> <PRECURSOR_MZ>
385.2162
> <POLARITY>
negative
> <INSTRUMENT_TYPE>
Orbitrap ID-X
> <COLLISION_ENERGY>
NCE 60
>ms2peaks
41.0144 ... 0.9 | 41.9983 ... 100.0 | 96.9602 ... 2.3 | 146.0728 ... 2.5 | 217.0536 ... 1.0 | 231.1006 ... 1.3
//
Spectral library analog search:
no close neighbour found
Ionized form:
[M-H]-
Provide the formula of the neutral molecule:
C20H27FN6O
Give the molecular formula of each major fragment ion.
41.9983 CNO-
Which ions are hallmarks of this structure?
41.9983 = cyanate
Compound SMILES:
C1CC(C2CCN(C)CC2)CN1C(=O)NCc1nc(-c2ccc(F)cc2)n[nH]1
Compound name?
N-{[3-(4-fluorophenyl)-1H-1,2,4-triazol-5-yl]methyl}-3-(1-methylpiperidin-4-yl)pyrrolidine-1-carboxamide
